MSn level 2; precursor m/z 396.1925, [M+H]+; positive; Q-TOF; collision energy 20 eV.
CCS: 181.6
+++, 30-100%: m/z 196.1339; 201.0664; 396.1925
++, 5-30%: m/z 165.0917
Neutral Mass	395.1845
Precursor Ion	C22H26N3O4+
Fragments	201.0664 C11H9N2O2+, 196.1339 C11H18NO2+, 165.0917 C10H13O2+
Formula	C22H25N3O4
Rdbe	12
Groups	amide, methoxy, benzene ring, pyrimidine
Name	N-[2-(3,4-dimethoxyphenyl)ethyl]-N-methyl-3-(4-oxo-3,4-dihydroquinazolin-2-yl)propanamide
Smiles	COc1ccc(CCN(C)C(=O)CCc2nc3ccccc3c(=O)[nH]2)cc1OC
